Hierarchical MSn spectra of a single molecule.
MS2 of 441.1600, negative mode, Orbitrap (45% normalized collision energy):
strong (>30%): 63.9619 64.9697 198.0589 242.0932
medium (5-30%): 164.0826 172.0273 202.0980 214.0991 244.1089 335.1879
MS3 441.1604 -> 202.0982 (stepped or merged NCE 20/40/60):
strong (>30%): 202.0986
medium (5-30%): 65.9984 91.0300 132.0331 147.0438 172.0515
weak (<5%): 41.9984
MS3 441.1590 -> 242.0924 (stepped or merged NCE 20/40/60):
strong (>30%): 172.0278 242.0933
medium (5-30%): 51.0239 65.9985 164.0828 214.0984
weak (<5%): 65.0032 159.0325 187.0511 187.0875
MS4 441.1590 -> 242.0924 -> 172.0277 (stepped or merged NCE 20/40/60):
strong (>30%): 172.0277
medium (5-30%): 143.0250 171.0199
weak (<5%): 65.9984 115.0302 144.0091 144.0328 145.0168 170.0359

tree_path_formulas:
C22H25N4O4S- -(C11H13NO3S)-> C11H12N3O-
C22H25N4O4S- -(C9H13NO2S)-> C13H12N3O2- -(C4H8N)-> C9H4N2O2-
{"adduct": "[M-H]-", "formula": "C22H26N4O4S", "smiles": "Cc1oc(-c2[nH]ncc2C(=O)N2CCCC2)cc1S(=O)(=O)NCCCc1ccccc1", "name": "2-METHYL-N-(3-PHENYLPROPYL)-5-[4-(PYRROLIDINE-1-CARBONYL)-1H-PYRAZOL-5-YL]FURAN-3-SULFONAMIDE"}
